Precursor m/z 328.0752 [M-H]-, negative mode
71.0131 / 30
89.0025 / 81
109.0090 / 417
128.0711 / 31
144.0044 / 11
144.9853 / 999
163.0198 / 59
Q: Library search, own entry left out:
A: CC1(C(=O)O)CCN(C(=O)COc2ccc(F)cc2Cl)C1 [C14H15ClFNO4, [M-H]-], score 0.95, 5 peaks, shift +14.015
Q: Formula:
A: C15H17ClFNO4
Q: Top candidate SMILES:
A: c1(F)ccc(OC(C)C(=O)N2CCC(C(=O)O)CC2)c(Cl)c1
Q: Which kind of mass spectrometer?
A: Bruker timsTOF Pro 2
Q: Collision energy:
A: 60 eV
Q: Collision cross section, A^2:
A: 199.9
